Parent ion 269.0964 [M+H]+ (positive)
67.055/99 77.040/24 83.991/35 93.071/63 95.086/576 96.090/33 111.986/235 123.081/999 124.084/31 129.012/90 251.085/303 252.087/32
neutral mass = 268.0882
formula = C12H16N2O3S
neutral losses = H2O (water) to 251.085
smiles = O=C(NC1CCCCCC1C(=O)O)c1cscn1
instrument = Bruker timsTOF Pro 2
collision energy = 20/40/60 eV combined
ccs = 157.1
